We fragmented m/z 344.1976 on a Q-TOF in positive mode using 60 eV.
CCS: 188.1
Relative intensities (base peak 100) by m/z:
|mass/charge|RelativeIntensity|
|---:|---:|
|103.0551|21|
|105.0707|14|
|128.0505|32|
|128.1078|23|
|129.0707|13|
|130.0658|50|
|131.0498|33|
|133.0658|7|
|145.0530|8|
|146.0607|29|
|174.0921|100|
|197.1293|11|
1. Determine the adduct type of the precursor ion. [M+H]+
2. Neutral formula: C19H25N3O3
3. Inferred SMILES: O=C(NCCN1CCc2ccccc2C1=O)N1CCC2(CCOC2)C1
4. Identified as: N-[2-(1-oxo-1,2,3,4-tetrahydroisoquinolin-2-yl)ethyl]-2-oxa-7-azaspiro[4.4]nonane-7-carboxamide
